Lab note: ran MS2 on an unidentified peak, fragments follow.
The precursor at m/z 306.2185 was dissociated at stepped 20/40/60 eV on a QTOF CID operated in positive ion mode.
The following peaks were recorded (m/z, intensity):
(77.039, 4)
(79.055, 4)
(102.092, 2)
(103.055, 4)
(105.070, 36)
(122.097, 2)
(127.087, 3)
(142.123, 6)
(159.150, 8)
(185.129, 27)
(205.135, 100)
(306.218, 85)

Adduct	[M+H]+
Formula	C17H27N3O2
Groups	tertiary amine, urea, benzene ring, morpholine
Smiles	CC(CNC(=O)NCCc1ccccc1)N1CCOCC1C
